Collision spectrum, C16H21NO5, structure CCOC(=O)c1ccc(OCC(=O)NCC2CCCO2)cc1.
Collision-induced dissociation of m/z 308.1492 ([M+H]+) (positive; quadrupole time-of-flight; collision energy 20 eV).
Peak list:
mz:67.0545 int:50 C5H7+
mz:84.0812 int:37 C5H10N+
mz:85.0651 int:381 C5H9O+
mz:96.0811 int:57 C6H10N+
mz:102.0916 int:27 C5H12NO+
mz:114.0914 int:69 C6H12NO+
mz:142.0867 int:55 C7H12NO2+
mz:152.0709 int:23 C8H10NO2+
mz:164.0715 int:69 C9H10NO2+
mz:167.0709 int:54 C9H11O3+
mz:179.0706 int:171 C10H11O3+
mz:196.0606 int:64 C9H10NO4+
mz:208.0613 int:35 C10H10NO4+
mz:224.0920 int:259 C11H14NO4+
mz:234.1130 int:30 C13H16NO3+
mz:236.0921 int:31 C12H14NO4+
mz:262.1076 int:1000 C14H16NO4+
mz:278.1384 int:37 C15H20NO4+
mz:290.1388 int:254 C16H20NO4+
mz:308.1498 int:879 C16H22NO5+
